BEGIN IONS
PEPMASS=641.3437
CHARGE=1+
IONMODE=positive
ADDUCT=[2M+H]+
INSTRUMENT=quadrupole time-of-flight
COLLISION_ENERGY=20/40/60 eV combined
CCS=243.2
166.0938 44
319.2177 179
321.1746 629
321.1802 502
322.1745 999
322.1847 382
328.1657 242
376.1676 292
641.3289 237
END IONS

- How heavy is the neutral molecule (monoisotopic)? 320.1671
- Anyone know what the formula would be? C16H24N4OS
